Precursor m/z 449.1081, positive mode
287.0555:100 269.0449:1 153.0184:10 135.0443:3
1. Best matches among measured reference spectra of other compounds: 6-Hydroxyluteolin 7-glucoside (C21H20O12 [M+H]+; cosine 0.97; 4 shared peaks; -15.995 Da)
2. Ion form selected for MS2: [M+H]+
3. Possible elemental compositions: C21H20O11 (+0.6 ppm), C12H25ClF4N4O3S2 (+3.5 ppm), C11H22Cl2N8O7 (+4.4 ppm), C16H28ClF2N2O2PS2 (+4.9 ppm); 176 CHNOPSFCl formulas within 5 ppm
4. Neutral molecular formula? C21H20O11
5. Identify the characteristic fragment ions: 153.0184 = flavonoid A-ring RDA ion (1,3A+)
6. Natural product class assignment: Shikimates and Phenylpropanoids > Flavonoids
7. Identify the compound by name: Cynaroside
8. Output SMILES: O=c1cc(-c2ccc(O)c(O)c2)oc2cc(OC3OC(CO)C(O)C(O)C3O)cc(O)c12
9. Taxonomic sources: Cynara cardunculus, Olea europaea, Daucus carota and 391 more
10. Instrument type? Orbitrap ID-X
11. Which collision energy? NCE 60
